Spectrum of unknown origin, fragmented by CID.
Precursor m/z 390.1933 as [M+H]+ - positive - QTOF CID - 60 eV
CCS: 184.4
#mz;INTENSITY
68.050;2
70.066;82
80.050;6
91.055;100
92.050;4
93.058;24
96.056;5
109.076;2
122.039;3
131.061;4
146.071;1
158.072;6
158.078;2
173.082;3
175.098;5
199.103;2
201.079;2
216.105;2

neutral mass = 389.1852
precursor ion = C22H24N5O2+
fragments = 93.058 C6H7N+, 91.055 C7H7+, 70.066 C4H8N+
diagnostic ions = 91.055 = benzyl/tropylium, 70.066 = pyrrolinium (proline/pyrrolidine immonium)
formula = C22H23N5O2
rdbe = 14
groups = amide, benzene ring, pyridine, pyrrolidine, pyrazole
smiles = O=C(Nc1cnn(Cc2ccncc2)c1)C1CCCN1C(=O)Cc1ccccc1
